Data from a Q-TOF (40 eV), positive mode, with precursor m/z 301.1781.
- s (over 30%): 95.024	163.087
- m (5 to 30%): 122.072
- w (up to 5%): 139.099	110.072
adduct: [M+H]+
formula: C15H20N6O
smiles: O=C(NCc1nncn1C1CC1)c1ccn(C2CCCC2)n1
